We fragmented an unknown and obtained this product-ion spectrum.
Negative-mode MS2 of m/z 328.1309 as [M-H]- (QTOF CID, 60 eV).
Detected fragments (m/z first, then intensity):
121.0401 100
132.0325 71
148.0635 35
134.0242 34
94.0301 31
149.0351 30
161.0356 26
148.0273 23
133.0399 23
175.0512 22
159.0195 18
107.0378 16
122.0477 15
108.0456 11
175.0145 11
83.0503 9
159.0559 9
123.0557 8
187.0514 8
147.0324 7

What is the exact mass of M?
329.1376
Formula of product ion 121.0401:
C6H5N2O-
Candidate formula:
C17H19N3O4
Name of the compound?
3-(3,5-dimethyl-1,2-oxazol-4-yl)-N-(2-methyl-3-oxo-3,4-dihydro-2H-1,4-benzoxazin-6-yl)propanamide
What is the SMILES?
Cc1noc(C)c1CCC(=O)Nc1ccc2c(c1)NC(=O)C(C)O2
